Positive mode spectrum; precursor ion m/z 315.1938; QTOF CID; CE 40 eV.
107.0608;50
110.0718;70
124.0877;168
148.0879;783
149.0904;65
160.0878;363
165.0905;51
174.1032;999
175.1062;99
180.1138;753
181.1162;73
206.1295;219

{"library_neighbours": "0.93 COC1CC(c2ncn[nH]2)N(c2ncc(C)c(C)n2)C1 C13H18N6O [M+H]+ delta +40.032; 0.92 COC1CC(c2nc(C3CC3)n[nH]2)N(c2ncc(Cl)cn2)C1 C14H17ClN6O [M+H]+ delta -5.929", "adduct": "[M+H]+", "formula": "C16H22N6O", "fragments": "206.1295 C11H16N3O+; 180.1138 C9H14N3O+; 174.1032 C10H12N3+; 160.0878 C9H10N3+; 148.0879 C8H10N3+", "smiles": "COC1CC(c2nc(C3CC3)n[nH]2)N(c2ncc(C)c(C)n2)C1"}
